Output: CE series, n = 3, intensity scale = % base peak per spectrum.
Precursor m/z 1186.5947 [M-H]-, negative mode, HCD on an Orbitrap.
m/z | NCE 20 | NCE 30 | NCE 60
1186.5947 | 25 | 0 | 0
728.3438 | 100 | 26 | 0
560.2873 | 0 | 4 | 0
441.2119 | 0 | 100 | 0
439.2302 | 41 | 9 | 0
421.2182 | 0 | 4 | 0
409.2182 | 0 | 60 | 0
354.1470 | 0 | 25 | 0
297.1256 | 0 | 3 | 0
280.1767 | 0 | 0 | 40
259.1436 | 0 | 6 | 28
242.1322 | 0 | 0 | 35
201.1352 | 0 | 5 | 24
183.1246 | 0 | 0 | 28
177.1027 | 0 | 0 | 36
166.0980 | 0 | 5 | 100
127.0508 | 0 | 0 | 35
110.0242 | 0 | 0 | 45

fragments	127.0508 C5H7N2O2-, 110.0242 C5H4NO2-
formula	C54H85N13O15S
class	Hybrid peptides
smiles	CCC(C)C(NC(=O)C(Cc1ccccc1)NC(=O)C(C)NC(=O)C(CC(=O)O)NC(=O)C(CCCCN)NC(=O)C(CO)NC(=O)C1CCCN1C(=O)C1CCC(=O)N1)C(=O)NCC(=O)NC(CC(C)C)C(=O)NC(CCSC)C(N)=O
name	Eledoisin
